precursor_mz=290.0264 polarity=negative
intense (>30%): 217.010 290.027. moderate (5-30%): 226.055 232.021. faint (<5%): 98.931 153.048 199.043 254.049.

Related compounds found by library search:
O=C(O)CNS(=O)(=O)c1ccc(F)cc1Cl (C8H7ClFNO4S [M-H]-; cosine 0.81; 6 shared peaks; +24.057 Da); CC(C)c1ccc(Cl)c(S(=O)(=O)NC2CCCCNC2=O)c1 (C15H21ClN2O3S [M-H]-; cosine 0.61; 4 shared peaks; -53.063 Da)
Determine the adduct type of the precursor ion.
[M-H]-
Determine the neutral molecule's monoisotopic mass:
291.0332
Formula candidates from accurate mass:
C11H14ClNO4S (+1.6 ppm), C9H10F5NO2S (-5.4 ppm), C9H17Cl2FNO2P (-7.3 ppm); 55 CHNOPSFCl formulas within 10 ppm
Formula:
C11H14ClNO4S
Which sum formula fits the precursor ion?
C11H13ClNO4S-
Interpreted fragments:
254.049 C11H12NO4S-; 232.021 C9H11ClNO2S-; 226.055 C10H12NO3S-; 217.010 C9H10ClO2S-
Compound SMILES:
CCCc1ccc(Cl)c(S(=O)(=O)NCC(=O)O)c1
Which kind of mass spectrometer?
Bruker timsTOF Pro 2
CE:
20 eV
Collision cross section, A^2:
160.4
